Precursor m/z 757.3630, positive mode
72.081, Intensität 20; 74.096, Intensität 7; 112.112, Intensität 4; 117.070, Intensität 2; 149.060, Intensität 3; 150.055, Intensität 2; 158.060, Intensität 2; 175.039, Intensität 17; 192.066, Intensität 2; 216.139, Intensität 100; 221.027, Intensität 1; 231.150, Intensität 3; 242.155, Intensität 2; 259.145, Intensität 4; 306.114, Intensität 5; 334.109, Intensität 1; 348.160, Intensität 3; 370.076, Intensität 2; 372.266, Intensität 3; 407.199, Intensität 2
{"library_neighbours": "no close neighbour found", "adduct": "[M+H]+", "formula": "C42H52N4O7S", "precursor_ion": "C42H53N4O7S+", "fragments": "216.139 C14H18NO+; 175.039 C10H7O3+; 72.081 C4H10N+", "smiles": "COc1ccc2cc(S(=O)(=O)NC(CC(=O)NC(Cc3ccc(CN4C(C)CCCC4C)cc3)C(=O)N(C)C(C)C)c3ccc4c(c3)OCO4)ccc2c1", "instrument": "Orbitrap ID-X", "collision_energy": "NCE 30"}
